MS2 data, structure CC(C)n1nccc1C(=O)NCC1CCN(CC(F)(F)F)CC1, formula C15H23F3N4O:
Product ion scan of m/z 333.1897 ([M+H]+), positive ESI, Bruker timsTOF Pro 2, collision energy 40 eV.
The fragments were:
strong	95.0243 [C4H3N2O+], 137.0715 [C7H9N2O+], 180.0998 [C8H13F3N+]
weak	126.0528 [C4H7F3N+]
